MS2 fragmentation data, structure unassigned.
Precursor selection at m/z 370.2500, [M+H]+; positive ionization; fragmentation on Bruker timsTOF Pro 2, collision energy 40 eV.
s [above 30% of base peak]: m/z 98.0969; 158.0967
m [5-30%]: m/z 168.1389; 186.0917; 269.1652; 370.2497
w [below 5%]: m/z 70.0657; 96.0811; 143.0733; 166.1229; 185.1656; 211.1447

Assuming [M+H]+, subtracting the adduct gives 370.2500 - 1.0073 = 369.2427 Da for the neutral.
Neutral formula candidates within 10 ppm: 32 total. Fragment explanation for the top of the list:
C15H31N9S +1.1 ppm, 88%
C22H31N3O2 +3.0 ppm, 100%
C15H28FN9O +7.1 ppm, 96%
Scoring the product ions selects C22H31N3O2 (mass error +3.0 ppm, RDBE 9).
Peak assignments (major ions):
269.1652 C17H21N2O+, loss of C5H11NO
186.0917 C12H12NO+, loss of C10H20N2O
168.1389 C10H18NO+, loss of C12H14N2O
158.0967 C11H12N+, loss of C11H20N2O2
98.0969 C6H12N+, loss of C16H20N2O2
Fragment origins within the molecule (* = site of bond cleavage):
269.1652 *CCC(CC*)NC(=O)Cc1c[nH]c2c(CC)cccc12
186.0917 *C(=O)Cc1c[nH]c2c(CC)cccc12
168.1389 *C1CCN(CC2CCOC2)CC1
158.0967 *Cc1c[nH]c2c(CC)cccc12
Answer: C22H31N3O2, CCc1cccc2c(CC(=O)NC3CCN(CC4CCOC4)CC3)c[nH]c12
